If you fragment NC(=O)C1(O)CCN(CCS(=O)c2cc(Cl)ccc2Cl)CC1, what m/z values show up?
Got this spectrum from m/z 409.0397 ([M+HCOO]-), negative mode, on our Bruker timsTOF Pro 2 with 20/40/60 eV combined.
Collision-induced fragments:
87.986,2 [C2H2NOS-] | 99.985,8 | 143.083,13 [C6H11N2O2-] | 156.050,7 [C7H10NOS-] | 181.045,3 [C8H9N2OS-] | 192.929,8 [C6H3Cl2OS-] | 199.054,100 [C8H11N2O2S-] | 217.065,29 [C8H13N2O3S-] | 363.035,13 [C14H17Cl2N2O3S-]
CCS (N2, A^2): 193.3
